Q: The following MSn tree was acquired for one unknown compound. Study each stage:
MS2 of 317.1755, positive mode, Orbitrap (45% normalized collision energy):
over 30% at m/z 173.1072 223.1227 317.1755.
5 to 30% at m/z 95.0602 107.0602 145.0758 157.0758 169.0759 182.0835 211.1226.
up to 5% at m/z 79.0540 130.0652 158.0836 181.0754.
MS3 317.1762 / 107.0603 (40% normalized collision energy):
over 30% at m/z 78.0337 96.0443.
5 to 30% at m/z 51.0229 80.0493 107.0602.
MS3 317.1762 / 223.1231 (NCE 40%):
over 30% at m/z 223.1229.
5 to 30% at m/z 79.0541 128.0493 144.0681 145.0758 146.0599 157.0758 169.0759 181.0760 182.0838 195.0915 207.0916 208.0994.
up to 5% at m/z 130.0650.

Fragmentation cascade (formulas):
C20H21N4+, minus C14H14N2 gives C6H7N2+
C20H21N4+, minus C5H6N2 gives C15H15N2+
adduct	[M+H]+
formula	C20H20N4
smiles	c1ccc(N2CC3CCN(c4nccc5ccccc45)C3C2)nc1
